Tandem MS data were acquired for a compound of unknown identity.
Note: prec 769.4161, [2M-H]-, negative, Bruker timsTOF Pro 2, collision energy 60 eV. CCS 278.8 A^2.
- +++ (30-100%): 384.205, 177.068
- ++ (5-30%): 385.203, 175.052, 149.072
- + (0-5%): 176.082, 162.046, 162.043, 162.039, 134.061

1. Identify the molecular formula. C20H27N5O3
2. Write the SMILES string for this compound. CCOc1cccc(N2CCN(C(=O)CCc3c(C)nc(C)[nH]c3=O)CC2)n1
